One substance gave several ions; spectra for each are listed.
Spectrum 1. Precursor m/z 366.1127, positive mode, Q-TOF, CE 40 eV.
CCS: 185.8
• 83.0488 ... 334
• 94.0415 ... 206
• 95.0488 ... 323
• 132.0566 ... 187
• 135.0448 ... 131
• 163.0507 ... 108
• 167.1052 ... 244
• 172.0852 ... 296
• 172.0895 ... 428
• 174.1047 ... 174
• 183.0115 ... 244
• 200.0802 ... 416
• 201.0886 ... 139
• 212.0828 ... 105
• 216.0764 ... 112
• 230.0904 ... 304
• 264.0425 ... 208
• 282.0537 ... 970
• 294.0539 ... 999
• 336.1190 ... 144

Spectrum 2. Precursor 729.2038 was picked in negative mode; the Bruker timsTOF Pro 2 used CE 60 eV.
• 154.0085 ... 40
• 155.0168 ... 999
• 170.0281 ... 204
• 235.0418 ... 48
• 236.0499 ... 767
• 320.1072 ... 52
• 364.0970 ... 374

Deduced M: 365.1054 from 366.1127 as [M+H]+, 365.1055 from 729.2038 as [2M-H]-.
1. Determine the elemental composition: C16H19N3O5S
2. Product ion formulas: from the [2M-H]- precursor, 364.0970 C16H18N3O5S-, 320.1072 C15H18N3O3S-, 236.0499 C10H10N3O2S-, 170.0281 C7H8NO2S-, 155.0168 C7H7O2S-
3. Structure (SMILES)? Cc1cc(S(=O)(=O)Nc2ccn(C3CCOCC3)n2)ccc1C(=O)O
4. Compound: 2-methyl-4-{[1-(oxan-4-yl)-1H-pyrazol-3-yl]sulfamoyl}benzoic acid
